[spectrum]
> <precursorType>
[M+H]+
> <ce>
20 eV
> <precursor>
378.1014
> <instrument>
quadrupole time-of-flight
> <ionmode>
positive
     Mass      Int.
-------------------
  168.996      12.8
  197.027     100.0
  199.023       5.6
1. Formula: C18H19NO6S
2. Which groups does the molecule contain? ester; amide; sulfone; methoxy; benzene ring
3. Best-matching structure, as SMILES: C(C)S(=O)(=O)c1ccccc1C(=O)Nc1cccc(OCC(=O)OC)c1
